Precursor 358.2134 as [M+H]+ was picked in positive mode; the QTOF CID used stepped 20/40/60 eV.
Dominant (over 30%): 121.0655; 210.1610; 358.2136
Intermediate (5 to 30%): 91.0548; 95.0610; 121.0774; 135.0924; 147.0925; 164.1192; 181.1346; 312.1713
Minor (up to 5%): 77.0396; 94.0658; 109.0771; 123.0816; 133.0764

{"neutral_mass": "357.2052", "precursor_ion": "C20H28N3O3+", "fragments": "210.1610 C11H20N3O+, 181.1346 C10H17N2O+, 121.0655 C8H9O+", "diagnostic_ions": "91.0548 = benzyl/tropylium; 77.0396 = phenyl", "formula": "C20H27N3O3", "rdbe": "9", "groups": "amide, methoxy, benzene ring, pyrrolidine, pyrazole", "smiles": "CCOCC1CN(C(=O)Cc2cccc(OC)c2)CC1c1cnn(C)c1"}
